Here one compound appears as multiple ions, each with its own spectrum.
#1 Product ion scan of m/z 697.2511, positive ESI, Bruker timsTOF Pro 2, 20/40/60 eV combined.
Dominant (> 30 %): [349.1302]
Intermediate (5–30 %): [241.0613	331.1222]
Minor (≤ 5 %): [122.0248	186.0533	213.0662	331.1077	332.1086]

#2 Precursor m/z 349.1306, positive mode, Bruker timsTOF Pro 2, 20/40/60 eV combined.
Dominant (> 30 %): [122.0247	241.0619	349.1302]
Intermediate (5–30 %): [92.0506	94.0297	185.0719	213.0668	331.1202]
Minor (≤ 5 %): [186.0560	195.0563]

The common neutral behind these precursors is 348.1219 from 697.2511 as [2M+H]+; 348.1233 from 349.1306 as [M+H]+.
Q: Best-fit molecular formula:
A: C19H16N4O3
Q: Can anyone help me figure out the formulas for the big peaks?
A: from the [M+H]+ precursor, 331.1202 C19H15N4O2+; 241.0619 C13H9N2O3+; 213.0668 C12H9N2O2+; 185.0719 C11H9N2O+; 122.0247 C6H4NO2+
Q: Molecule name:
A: 6-hydroxy-N-(3-{[(pyridin-2-yl)methyl]carbamoyl}phenyl)pyridine-3-carboxamide
Q: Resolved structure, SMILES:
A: O=C(NCc1ccccn1)c1cccc(NC(=O)c2ccc(O)nc2)c1
